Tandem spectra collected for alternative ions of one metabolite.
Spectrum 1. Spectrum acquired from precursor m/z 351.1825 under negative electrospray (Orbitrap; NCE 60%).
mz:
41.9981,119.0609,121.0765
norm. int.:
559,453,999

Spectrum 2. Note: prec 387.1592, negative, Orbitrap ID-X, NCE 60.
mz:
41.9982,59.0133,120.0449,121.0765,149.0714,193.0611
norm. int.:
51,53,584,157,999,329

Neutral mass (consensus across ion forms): 352.1898 from 351.1825 as [M-H]-; 352.1898 from 387.1592 as [M+Cl]-
1. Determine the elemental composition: C20H24N4O2
2. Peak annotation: from the [M+Cl]- precursor, 149.0714 C8H9N2O-, 121.0765 C7H9N2-, 120.0449 C7H6NO-, 41.9982 CNO-
3. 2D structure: O=C(NC1CCCN(C(=O)c2ccccc2)C1)c1n[nH]c2c1CCCC2
